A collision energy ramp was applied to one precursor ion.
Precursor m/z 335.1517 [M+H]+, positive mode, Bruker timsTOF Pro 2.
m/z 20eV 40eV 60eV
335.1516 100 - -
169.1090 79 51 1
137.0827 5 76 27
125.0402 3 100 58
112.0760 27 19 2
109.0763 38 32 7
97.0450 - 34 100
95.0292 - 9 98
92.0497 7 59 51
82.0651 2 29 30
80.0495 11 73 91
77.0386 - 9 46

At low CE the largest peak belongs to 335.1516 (C16H20FN4O3+); by high CE, 97.0450 (C6H6F+) is largest.
{"fragments": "137.0827 C6H9N4+, 125.0402 C7H6FO+, 112.0760 C6H10NO+, 97.0450 C6H6F+, 95.0292 C6H4F+, 92.0497 C6H6N+, 82.0651 C5H8N+, 80.0495 C5H6N+", "formula": "C16H19FN4O3", "smiles": "COC1CN(C(=O)CCOc2ccccc2F)CC1c1c[nH]nn1"}
